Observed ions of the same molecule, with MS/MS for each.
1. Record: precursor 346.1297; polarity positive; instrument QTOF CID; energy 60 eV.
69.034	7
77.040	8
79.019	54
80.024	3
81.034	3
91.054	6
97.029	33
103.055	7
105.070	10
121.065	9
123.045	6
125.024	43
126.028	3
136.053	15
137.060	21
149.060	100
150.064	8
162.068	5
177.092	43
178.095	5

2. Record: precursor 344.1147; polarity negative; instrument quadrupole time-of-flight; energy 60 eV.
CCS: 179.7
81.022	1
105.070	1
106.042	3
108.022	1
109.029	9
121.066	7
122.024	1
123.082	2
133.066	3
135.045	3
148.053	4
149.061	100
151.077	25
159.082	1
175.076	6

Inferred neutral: 345.1224 from 346.1297 as [M+H]+; 345.1220 from 344.1147 as [M-H]-
Question: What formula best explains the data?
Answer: C18H19NO6
Question: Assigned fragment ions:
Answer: from the [M-H]- precursor, 175.076 C11H11O2-, 151.077 C9H11O2-, 149.061 C9H9O2-, 121.066 C8H9O-, 109.029 C6H5O2-
Question: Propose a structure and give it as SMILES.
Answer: CC(C)(C(=O)NCc1ccc(C(=O)O)o1)c1ccc2c(c1)OCCO2
